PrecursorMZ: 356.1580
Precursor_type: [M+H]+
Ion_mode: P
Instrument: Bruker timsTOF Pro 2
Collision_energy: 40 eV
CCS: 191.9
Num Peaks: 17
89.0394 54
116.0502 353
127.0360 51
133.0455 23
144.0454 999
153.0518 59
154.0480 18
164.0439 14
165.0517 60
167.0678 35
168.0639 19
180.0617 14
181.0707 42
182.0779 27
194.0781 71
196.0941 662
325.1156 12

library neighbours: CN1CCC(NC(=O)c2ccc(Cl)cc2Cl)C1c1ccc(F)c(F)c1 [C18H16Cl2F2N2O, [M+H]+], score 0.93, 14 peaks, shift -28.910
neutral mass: 355.1496
candidate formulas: C15H31ClNO2PS (+1.6 ppm), C20H19F2N3O (+3.1 ppm), C9H21F4N5O5 (+8.0 ppm), C12H27ClN5O3P (-9.2 ppm); 57 CHNOPSFCl formulas within 10 ppm
formula: C20H19F2N3O
precursor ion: C20H20F2N3O+
fragments: 196.0941 C11H12F2N+, 194.0781 C11H10F2N+, 181.0707 C10H9F2N+, 167.0678 C10H9F2+, 165.0517 C10H7F2+, 153.0518 C9H7F2+, 144.0454 C9H6NO+, 127.0360 C7H5F2+
smiles: Cc1cc(C#N)ccc1C(=O)NC1CCN(C)C1c1ccc(F)c(F)c1
name: 4-cyano-N-[2-(3,4-difluorophenyl)-1-methylpyrrolidin-3-yl]-2-methylbenzamide
